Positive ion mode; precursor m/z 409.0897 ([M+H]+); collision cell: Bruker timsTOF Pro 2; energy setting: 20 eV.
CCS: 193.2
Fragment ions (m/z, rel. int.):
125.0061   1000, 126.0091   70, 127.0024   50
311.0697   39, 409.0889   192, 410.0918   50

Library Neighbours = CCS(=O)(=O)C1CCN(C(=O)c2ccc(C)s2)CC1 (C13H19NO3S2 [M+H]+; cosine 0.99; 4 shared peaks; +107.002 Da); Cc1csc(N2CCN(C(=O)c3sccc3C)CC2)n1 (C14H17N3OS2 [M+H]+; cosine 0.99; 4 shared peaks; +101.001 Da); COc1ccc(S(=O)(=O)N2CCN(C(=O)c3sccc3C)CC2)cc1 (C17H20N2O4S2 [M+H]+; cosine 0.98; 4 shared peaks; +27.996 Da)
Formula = C18H20N2O5S2
Precursor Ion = C18H21N2O5S2+
Fragments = 311.0697 C13H15N2O5S+, 125.0061 C6H5OS+
Smiles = C1COc2ccc(S(=O)(=O)N3CCN(C(=O)c4sccc4C)CC3)cc2O1
